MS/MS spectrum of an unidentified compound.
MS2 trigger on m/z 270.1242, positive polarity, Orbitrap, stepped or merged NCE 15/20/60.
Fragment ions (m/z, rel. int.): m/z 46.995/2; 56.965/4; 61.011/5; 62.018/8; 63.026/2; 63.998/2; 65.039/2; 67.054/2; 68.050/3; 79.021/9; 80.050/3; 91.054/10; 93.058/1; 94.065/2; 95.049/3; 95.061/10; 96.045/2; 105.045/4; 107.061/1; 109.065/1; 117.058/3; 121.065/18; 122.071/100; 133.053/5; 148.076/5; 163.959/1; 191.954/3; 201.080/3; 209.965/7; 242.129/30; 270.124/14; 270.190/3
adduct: [M+H-H2O]+
neutral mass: 287.1270
precursor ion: C15H16N3O2+
fragments: 242.129 C14H16N3O+, 122.071 C6H8N3+, 121.065 C8H9O+, 95.061 C5H7N2+, 91.054 C7H7+
neutral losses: CO (carbon monoxide) to 242.129
diagnostic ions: 91.054 = benzyl/tropylium
formula: C15H17N3O3
rdbe: 9
groups: amide; alcohol; methoxy; benzene ring; pyrazole
smiles: COc1cccc(C(O)C(=O)N2CCc3cn[nH]c3C2)c1
